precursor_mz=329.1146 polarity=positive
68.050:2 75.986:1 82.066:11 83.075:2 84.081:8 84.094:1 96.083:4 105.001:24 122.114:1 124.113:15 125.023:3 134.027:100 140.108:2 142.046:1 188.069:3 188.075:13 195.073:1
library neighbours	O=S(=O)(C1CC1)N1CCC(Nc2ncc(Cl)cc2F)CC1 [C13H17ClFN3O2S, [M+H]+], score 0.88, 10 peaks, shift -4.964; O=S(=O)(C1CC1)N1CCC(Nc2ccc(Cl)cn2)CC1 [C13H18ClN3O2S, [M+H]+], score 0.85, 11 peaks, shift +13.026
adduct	[M+H]+
neutral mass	328.1068
formula	C12H19F3N2O3S
precursor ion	C12H20F3N2O3S+
diagnostic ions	84.081 = tetrahydropyridinium (piperidine type)
rdbe	3
smiles	O=C(CCC(F)(F)F)NC1CCN(S(=O)(=O)C2CC2)CC1
instrument	Bruker timsTOF Pro 2
collision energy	40 eV
ccs	162.6
